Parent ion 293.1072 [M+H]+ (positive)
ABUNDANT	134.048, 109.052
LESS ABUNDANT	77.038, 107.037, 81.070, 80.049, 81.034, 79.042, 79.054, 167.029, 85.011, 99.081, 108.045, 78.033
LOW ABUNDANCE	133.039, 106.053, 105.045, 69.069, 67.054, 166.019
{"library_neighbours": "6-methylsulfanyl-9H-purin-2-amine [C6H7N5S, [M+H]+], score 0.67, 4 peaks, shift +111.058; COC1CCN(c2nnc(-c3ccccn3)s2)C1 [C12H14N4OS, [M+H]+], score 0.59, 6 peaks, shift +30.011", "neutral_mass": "292.0994", "formula": "C13H16N4O2S", "fragments": "99.081 C6H11O+, 85.011 C4H5S+, 81.070 C6H9+, 79.054 C6H7+, 77.038 C6H5+", "smiles": "Oc1ccc(-n2nnnc2SCC2CCOCC2)cc1", "instrument": "Bruker timsTOF Pro 2", "collision_energy": "60 eV", "ccs": "164.3"}
